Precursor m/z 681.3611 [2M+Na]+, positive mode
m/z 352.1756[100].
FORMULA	C17H23N5O2
INSTRUMENT	Bruker timsTOF Pro 2
COLLISION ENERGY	20/40/60 eV combined
CCS	242.8
